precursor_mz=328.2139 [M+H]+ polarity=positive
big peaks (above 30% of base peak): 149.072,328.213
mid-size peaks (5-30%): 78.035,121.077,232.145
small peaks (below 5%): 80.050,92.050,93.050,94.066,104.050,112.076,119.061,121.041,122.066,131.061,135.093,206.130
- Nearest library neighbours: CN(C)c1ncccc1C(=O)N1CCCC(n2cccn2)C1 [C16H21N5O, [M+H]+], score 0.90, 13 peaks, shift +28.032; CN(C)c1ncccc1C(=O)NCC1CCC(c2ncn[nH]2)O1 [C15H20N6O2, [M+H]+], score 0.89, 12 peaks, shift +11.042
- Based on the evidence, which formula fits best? C18H25N5O
- Key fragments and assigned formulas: 232.145 C13H18N3O+; 206.130 C11H16N3O+; 149.072 C8H9N2O+; 121.077 C7H9N2+; 78.035 C5H4N+
- What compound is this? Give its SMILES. C(C1CCCN1C(=O)c1cccnc1N(C)C)n1nc(C)cc1C
- What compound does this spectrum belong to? 3-{2-[(3,5-dimethyl-1H-pyrazol-1-yl)methyl]pyrrolidine-1-carbonyl}-N,N-dimethylpyridin-2-amine
- Instrument: Bruker timsTOF Pro 2
- Which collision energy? stepped 20/40/60 eV
- CCS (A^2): 175.7
